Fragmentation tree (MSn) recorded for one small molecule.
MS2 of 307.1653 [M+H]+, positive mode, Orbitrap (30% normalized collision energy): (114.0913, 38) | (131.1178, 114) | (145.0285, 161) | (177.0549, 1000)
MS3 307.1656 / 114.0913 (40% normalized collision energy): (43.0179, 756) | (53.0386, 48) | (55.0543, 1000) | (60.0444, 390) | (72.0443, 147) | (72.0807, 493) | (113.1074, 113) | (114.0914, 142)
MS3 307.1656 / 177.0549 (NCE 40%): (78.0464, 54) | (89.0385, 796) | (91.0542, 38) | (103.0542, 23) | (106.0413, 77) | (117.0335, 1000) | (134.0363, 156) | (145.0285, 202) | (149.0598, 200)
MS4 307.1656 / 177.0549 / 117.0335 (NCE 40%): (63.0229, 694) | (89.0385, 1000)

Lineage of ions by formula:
C16H23N2O4+, minus C10H11NO3 gives C6H12NO+
C16H23N2O4+, minus C6H14N2O gives C10H9O3+, minus C2H4O2 gives C8H5O+
1. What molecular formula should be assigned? C16H22N2O4
2. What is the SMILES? COc1cc(C=CC(=O)NCCCCNC(C)=O)ccc1O
